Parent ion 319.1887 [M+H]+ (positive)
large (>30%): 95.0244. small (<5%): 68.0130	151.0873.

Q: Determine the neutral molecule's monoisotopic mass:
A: 318.1804
Q: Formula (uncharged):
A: C15H22N6O2
Q: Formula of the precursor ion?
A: C15H23N6O2+
Q: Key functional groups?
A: amide; alcohol; pyrrolidine; pyrazole
Q: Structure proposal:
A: CC(C)Cn1cc(C(=O)N2CCC(O)(Cn3ccnn3)C2)cn1
Q: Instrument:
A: Bruker timsTOF Pro 2
Q: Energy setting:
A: 60 eV
Q: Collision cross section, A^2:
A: 177.0
